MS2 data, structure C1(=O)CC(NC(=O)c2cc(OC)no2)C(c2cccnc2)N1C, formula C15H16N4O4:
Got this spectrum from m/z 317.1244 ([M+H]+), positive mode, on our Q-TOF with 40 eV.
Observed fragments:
91.055=7 / 98.024=6 "C4H4NO2+" / 116.050=7 "C8H6N+" / 117.057=8 "C8H7N+" / 118.066=33 "C8H8N+" / 126.019=13 "C5H4NO3+" / 132.070=13 "C8H8N2+" / 134.060=6 "C8H8NO+" / 147.092=21 "C9H11N2+" / 175.087=100 "C10H11N2O+"
CCS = 182.4
